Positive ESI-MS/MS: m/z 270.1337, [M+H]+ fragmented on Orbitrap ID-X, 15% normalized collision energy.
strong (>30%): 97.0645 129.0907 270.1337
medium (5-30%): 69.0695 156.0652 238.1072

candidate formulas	C9H15F4N5 (+0.2 ppm), C13H19NO5 (+0.4 ppm), C8H20ClN5O3 (+3.6 ppm), C10H20FNO6 (-3.9 ppm); 8 CHNOPSFCl formulas within 5 ppm
formula	C13H19NO5
fragments	238.1072 C12H16NO4+, 129.0907 C7H13O2+, 97.0645 C6H9O+
class	Organoheterocyclic compounds > Pyridines and derivatives > Hydropyridines
smiles	COC(O)(CC(C)C)C1Oc2cc(C)[nH]c(=O)c2O1
name	2-(1-hydroxy-1-methoxy-3-methylbutyl)-6-methyl-5H-[1,3]dioxolo[4,5-c]pyridin-4-one
